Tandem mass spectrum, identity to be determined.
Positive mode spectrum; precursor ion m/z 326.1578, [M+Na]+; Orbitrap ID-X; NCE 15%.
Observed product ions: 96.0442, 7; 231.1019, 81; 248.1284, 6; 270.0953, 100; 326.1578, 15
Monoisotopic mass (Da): 303.1682. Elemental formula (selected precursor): C14H25NNaO6+. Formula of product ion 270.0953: C10H17NNaO6+. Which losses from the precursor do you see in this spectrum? C4H8 (butene) to 270.0953. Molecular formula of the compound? C14H25NO6. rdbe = 3. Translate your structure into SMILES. COC(=O)CCC(NC(=O)OC(C)C)C(=O)OC(C)(C)C.
